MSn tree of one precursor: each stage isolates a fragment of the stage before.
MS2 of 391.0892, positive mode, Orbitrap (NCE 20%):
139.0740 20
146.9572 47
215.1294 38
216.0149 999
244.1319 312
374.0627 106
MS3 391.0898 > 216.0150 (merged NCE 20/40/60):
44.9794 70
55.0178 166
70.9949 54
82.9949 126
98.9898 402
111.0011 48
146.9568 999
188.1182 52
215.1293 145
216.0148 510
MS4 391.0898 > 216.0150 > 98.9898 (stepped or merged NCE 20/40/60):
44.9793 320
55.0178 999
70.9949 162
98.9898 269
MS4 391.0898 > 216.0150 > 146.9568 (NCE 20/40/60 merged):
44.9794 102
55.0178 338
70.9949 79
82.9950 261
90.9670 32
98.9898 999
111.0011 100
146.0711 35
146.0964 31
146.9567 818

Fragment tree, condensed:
C17H19N4O3S2+ -(C9H9N3O)-> C8H10NO2S2+ -(C4H7N)-> C4H3O2S2+
ADDUCT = [M+H]+
FORMULA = C17H18N4O3S2
SMILES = NCc1ccc(-c2noc(C3CCCN3S(=O)(=O)c3cccs3)n2)cc1
